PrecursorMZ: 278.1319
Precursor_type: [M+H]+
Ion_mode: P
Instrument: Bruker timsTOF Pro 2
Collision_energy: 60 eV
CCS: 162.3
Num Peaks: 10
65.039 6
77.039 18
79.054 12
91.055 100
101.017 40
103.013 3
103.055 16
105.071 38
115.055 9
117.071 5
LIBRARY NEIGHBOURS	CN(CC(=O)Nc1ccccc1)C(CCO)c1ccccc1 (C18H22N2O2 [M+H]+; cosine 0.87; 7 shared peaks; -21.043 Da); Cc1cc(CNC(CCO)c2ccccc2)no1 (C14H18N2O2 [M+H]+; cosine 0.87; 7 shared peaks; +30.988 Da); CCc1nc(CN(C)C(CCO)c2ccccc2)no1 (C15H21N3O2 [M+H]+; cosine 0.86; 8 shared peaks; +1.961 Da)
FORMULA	C14H19N3OS
FRAGMENTS	105.071 C8H9+, 103.055 C8H7+, 101.017 C3H5N2S+, 91.055 C7H7+, 77.039 C6H5+
RDBE	7
GROUPS	alcohol; tertiary amine; benzene ring
SMILES	Cc1nnc(CN(C)C(CCO)c2ccccc2)s1
